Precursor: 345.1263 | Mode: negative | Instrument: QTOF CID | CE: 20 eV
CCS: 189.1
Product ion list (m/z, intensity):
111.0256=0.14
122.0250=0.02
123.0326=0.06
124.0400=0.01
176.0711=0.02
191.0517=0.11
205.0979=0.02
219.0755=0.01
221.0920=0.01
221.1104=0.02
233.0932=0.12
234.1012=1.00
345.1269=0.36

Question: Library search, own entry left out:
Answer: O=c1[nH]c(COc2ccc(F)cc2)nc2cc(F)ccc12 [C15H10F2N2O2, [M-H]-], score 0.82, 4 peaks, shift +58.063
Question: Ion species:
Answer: [M-H]-
Question: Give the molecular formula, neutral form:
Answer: C18H19FN2O4
Question: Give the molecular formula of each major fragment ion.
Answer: 234.1012 C12H14N2O3-; 233.0932 C12H13N2O3-; 191.0517 C11H8FO2-; 123.0326 C6H5NO2-; 111.0256 C6H4FO-
Question: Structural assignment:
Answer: c1cc(OCc2ccc(C(=O)NC3CCC(=O)N(C)C3)o2)ccc1F
